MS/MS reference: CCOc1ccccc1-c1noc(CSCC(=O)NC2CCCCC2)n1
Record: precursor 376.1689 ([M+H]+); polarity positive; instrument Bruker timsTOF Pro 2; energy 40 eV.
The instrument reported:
strong (>30%): 186.0953 104.0167
medium (5-30%): 135.0555 132.0116 83.0858
weak (<5%): 188.0923 163.0865 120.0447 98.0970
